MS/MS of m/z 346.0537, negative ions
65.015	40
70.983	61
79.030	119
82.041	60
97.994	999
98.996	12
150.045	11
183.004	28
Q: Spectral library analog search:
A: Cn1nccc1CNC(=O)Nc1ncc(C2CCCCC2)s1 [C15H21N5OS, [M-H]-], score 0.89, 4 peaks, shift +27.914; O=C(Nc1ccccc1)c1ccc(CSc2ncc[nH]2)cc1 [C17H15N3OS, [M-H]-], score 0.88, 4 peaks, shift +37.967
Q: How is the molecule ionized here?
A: [M-H]-
Q: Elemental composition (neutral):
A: C15H14ClN5OS
Q: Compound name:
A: N-{5-[(2-chloro-3-methylphenyl)methyl]-1,3-thiazol-2-yl}-5-methyl-2H-1,2,3-triazole-4-carboxamide
Q: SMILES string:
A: Cc1cccc(Cc2cnc(NC(=O)c3n[nH]nc3C)s2)c1Cl
Q: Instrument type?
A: Bruker timsTOF Pro 2
Q: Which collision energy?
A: 60 eV
Q: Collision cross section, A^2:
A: 189.9
